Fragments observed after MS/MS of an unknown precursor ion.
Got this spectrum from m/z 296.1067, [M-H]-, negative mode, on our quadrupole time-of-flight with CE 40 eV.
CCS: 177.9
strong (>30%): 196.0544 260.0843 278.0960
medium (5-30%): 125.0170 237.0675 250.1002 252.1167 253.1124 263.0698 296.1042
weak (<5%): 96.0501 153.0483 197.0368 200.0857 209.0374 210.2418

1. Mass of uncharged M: 297.1132
2. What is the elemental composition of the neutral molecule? C15H20ClNO3
3. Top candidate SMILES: Clc1cc(C(=O)NC(C)CCC(=O)O)ccc1C(C)C
